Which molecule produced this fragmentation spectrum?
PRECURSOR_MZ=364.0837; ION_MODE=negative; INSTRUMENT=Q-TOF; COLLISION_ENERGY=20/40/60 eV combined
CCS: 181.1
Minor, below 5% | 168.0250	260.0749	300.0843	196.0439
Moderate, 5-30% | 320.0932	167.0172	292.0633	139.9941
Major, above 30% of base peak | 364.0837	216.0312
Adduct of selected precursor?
[M-H]-
exact_mass_neutral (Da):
365.0909
Assigned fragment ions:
320.0932 C14H17F3NO2S-; 292.0633 C12H13F3NO2S-; 216.0312 C6H9F3NO2S-; 167.0172 C8H7O2S-; 139.9941 C6H4O2S-
What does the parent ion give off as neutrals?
CO2 (carbon dioxide) to 320.0932
Assigned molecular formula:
C15H18F3NO4S
Double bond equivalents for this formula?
6
What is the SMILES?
O=C(O)CCc1ccc(S(=O)(=O)N2CCCC(C(F)(F)F)C2)cc1
